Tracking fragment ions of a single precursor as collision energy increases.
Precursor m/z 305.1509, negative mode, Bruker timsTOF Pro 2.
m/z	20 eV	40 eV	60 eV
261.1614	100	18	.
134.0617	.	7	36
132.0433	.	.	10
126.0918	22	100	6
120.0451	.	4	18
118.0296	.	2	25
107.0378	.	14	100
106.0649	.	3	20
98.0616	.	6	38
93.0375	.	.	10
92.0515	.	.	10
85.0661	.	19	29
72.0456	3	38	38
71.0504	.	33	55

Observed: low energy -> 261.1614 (C15H21N2O2-) base peak; high energy -> 107.0378 (C6H5NO-) base peak.
Selected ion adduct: [M-H]-. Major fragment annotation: 261.1614 C15H21N2O2-, 134.0617 C8H8NO-, 126.0918 C7H12NO-, 120.0451 C7H6NO-, 118.0296 C7H4NO-, 107.0378 C6H5NO-, 98.0616 C5H8NO-, 72.0456 C3H6NO-. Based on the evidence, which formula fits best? C16H22N2O4. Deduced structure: COc1ccccc1N1CCC(NC(=O)C(C)C(=O)O)CC1. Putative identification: 2-{[1-(2-methoxyphenyl)piperidin-4-yl]carbamoyl}-2-methylacetic acid.
